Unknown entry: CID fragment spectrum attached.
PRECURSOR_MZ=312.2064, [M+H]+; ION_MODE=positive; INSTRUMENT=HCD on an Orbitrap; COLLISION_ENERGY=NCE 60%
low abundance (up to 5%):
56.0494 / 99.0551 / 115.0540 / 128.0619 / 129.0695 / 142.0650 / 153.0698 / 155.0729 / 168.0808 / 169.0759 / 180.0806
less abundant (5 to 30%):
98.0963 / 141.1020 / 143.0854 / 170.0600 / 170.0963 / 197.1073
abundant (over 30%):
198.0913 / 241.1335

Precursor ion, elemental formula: C19H26N3O+
Proposed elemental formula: C19H25N3O
Q: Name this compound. 1-ETHYL-4-PHENYL-N-[2-(PYRROLIDIN-1-YL)ETHYL]-1H-PYRROLE-2-CARBOXAMIDE
Which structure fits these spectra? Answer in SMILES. CCn1cc(-c2ccccc2)cc1C(=O)NCCN1CCCC1
